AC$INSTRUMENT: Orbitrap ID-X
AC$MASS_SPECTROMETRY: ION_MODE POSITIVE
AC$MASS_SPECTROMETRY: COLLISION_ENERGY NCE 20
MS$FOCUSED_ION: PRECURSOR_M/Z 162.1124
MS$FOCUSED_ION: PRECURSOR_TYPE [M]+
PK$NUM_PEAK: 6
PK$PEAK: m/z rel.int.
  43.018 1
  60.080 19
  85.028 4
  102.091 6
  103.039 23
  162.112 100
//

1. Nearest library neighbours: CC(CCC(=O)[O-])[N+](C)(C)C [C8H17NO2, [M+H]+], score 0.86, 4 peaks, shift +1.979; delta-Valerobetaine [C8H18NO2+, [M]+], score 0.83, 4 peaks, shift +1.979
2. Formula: C7H16NO3+
3. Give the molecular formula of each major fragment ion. 103.039 C4H7O3+, 102.091 C5H12NO+, 60.080 C3H10N+
4. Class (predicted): Organic nitrogen compounds > Organonitrogen compounds > Quaternary ammonium salts
5. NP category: Fatty acids > Fatty esters
6. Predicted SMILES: C[N+](C)(C)CC(O)CC(=O)O
7. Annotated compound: L-carnitine
8. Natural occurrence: Homo sapiens, Caenorhabditis elegans
